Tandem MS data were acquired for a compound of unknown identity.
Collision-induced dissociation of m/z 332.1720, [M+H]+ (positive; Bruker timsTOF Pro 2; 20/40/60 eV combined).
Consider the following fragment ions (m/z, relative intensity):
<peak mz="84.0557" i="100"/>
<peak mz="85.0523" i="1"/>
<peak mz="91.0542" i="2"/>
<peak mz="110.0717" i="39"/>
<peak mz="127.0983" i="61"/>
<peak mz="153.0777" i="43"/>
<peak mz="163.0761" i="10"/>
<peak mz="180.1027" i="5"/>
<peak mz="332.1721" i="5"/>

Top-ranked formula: C16H21N5O3
Inferred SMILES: CC(NC(=O)NCCc1ccc2c(c1)OCCO2)c1nncn1C
